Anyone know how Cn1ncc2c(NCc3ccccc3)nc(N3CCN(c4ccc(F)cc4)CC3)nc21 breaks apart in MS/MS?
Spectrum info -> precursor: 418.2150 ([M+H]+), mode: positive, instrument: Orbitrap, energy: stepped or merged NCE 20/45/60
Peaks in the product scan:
# major (over 30%)
91.0539 [C7H7+]	281.1510 [C15H17N6+]	418.2143 [C23H25FN7+]
# moderate (5 to 30%)
177.0881 [C7H9N6+]
# minor (up to 5%)
136.0554 [C8H7FN+]	138.0711 [C8H9FN+]	189.0879 [C8H9N6+]	307.1664 [C17H19N6+]
